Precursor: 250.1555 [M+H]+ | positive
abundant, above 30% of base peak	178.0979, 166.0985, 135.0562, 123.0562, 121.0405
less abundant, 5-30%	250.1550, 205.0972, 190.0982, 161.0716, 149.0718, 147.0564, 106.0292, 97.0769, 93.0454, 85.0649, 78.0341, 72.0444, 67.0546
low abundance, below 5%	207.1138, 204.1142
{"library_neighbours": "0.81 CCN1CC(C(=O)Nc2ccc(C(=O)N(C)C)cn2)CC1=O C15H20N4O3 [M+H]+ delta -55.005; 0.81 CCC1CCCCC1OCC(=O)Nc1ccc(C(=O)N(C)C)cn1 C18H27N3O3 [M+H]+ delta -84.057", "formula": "C13H19N3O2", "fragments": "178.0979 C9H12N3O+; 166.0985 C8H12N3O+; 135.0562 C7H7N2O+; 123.0562 C6H7N2O+; 121.0405 C6H5N2O+", "smiles": "CN(C)C(=O)c1ccc(NCC2CCCO2)nc1", "instrument": "Bruker timsTOF Pro 2", "collision_energy": "40 eV", "ccs": "160.2"}
